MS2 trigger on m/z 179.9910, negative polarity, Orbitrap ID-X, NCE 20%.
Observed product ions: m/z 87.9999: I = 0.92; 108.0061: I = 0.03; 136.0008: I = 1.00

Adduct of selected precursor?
[M-H]-
Composition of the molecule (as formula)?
C5H2F3NO3
For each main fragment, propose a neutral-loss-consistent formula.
108.0061 C3HF3N-, 87.9999 C3F2N-
2D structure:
O=C(O)c1ncoc1C(F)(F)F
